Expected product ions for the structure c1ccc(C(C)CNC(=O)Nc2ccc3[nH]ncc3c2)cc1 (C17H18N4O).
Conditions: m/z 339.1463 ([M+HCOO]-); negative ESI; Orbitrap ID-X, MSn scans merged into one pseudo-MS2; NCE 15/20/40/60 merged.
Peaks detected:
44.998 33
105.046 21
131.049 113 C7H5N3-
132.057 999 C7H6N3-
144.057 37 C8H6N3-
158.036 27 C8H4N3O-
293.141 476 C17H17N4O-
